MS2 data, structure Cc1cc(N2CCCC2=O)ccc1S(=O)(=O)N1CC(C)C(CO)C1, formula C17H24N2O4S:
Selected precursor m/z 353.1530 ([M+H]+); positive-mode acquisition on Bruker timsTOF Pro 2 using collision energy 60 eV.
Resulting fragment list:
{"productMz": [91.054,106.066,117.062,118.065,130.066,131.073,146.097,174.092], "I": [82,79,82,100,52,81,87,80]}
